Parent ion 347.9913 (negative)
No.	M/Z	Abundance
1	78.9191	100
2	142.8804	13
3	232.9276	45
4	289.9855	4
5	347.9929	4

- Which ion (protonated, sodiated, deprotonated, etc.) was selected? [M-H]-
- What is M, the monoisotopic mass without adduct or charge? 348.9983
- State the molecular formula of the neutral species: C12H16BrNO4S
- Anyone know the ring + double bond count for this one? 5
- Annotated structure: CCCN(CC(=O)O)S(=O)(=O)c1cccc(C)c1Br
- MS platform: Bruker timsTOF Pro 2
- Collision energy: stepped 20/40/60 eV
- CCS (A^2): 169.2
